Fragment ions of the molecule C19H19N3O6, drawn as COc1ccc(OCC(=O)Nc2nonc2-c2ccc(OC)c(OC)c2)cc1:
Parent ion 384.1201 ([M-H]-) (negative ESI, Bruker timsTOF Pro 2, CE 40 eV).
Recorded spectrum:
82.0184,2.2; 98.0137,7.9; 108.0223,100.0; 123.0451,3.4; 190.0388,4.0; 205.0623,7.7
